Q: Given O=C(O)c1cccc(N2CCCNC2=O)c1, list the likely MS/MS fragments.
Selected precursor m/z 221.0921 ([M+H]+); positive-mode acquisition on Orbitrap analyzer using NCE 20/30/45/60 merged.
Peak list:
221.092 999 C11H13N2O3+
147.055 729 C8H7N2O+
203.082 585 C11H11N2O2+
175.087 310 C10H11N2O+
56.049 108 C3H6N+
150.055 69 C8H8NO2+
95.049 60 C6H7O+
193.097 49 C10H13N2O2+
118.065 42 C8H8N+
56.013 42 C2H2NO+
106.065 41 C7H8N+
119.060 31 C7H7N2+
92.049 27 C6H6N+
120.044 27 C7H6NO+
104.049 27 C7H6N+
65.038 25
